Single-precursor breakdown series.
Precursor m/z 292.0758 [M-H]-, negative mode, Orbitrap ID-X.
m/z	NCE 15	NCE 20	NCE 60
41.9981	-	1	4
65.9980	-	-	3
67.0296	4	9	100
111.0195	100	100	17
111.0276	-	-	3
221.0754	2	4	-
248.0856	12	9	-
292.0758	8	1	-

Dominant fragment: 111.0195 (C4H3N2O2-) at low energy, 67.0296 (C3H3N2-) at high energy.
FRAGMENTS: 248.0856 C12H14N3OS-; 111.0195 C4H3N2O2-; 67.0296 C3H3N2-
FORMULA: C13H15N3O3S
SMILES: CCc1ccc(C(=O)NCCn2cnc(C(=O)O)c2)s1
NAME: 1-{2-[(5-ethylthiophen-2-yl)formamido]ethyl}-1H-imidazole-4-carboxylic acid
